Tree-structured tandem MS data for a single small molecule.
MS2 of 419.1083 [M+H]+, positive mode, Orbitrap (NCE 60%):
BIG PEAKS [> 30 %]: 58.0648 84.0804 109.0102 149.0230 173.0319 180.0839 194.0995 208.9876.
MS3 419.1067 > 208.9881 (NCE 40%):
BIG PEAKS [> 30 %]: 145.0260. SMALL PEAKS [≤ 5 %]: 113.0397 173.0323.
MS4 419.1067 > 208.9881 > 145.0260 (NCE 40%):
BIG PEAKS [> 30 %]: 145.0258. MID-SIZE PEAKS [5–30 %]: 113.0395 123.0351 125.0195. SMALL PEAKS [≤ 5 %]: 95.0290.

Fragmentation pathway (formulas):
C18H22F3N2O2S2+ -(C11H18N2S)-> C7H4F3O2S+ -(O2S)-> C7H4F3+
FORMULA	C18H21F3N2O2S2
SMILES	O=S(=O)(NCCN1CCC(c2cccs2)CC1)c1ccc(C(F)(F)F)cc1
